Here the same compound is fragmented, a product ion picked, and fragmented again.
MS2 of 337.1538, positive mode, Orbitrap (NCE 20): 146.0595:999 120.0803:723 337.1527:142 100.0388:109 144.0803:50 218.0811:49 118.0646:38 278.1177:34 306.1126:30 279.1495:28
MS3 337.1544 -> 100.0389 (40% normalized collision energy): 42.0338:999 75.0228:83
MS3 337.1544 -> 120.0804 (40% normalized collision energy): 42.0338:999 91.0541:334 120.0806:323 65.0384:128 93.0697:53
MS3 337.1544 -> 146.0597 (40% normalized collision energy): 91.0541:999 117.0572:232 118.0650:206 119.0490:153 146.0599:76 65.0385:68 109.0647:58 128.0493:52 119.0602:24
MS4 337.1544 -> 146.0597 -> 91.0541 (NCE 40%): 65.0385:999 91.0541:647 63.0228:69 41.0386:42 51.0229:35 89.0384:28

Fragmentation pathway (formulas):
C20H21N2O3+ -(C16H15NO)-> C4H6NO2+
C20H21N2O3+ -(C12H11NO3)-> C8H10N+
C20H21N2O3+ -(C11H13NO2)-> C9H8NO+ -(C2HNO)-> C7H7+
The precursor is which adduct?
[M+H]+
Neutral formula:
C20H20N2O3
Identify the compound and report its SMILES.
O=C1COC(C(=O)N2Cc3ccccc3C2)C(c2ccccc2)N1C
